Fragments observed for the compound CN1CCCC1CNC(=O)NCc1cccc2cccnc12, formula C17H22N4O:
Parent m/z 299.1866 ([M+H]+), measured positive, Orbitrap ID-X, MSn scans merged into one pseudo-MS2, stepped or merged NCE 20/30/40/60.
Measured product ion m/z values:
high, 30-100%: 98.096 141.102 142.065 159.092 | mid, 5-30%: 70.065 115.054 141.057 160.076
